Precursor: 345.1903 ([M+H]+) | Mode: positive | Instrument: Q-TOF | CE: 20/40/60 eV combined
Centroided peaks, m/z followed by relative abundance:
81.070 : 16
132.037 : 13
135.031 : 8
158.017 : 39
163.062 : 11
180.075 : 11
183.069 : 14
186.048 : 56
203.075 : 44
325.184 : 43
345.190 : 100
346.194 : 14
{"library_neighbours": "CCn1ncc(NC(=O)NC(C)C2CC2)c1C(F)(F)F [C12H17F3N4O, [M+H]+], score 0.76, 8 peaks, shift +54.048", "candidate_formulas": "C15H30F2O4S (-0.8 ppm), C16H23F3N4O (+1.8 ppm), C14H20N10O (+2.5 ppm), C14H28F3N2O2P (-3.0 ppm), C13H27F3N4OS (-8.0 ppm); 44 CHNOPSFCl formulas within 10 ppm", "formula": "C16H23F3N4O", "neutral_losses": "FH (hydrogen fluoride) to 325.184", "smiles": "CCn1ncc(NC(=O)NC2CCC3CCCC3C2)c1C(F)(F)F"}
